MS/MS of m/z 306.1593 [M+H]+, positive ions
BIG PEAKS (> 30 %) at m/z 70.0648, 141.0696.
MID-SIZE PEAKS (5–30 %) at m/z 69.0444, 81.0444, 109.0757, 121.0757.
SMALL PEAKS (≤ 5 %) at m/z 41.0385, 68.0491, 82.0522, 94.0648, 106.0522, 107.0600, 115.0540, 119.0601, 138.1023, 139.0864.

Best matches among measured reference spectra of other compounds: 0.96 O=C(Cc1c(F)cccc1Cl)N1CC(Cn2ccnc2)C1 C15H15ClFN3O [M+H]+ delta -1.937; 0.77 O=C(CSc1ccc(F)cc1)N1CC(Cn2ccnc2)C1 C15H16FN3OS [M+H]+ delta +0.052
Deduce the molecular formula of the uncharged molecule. C19H19N3O
Parent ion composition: C19H20N3O+
Top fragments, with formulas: 141.0696 C11H9+, 121.0757 C7H9N2+, 70.0648 C4H8N+
DBE: 12
Proposed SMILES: O=C(Cc1cccc2ccccc12)N1CC(Cn2ccnc2)C1
Instrument: Orbitrap ID-X
Energy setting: NCE 60%
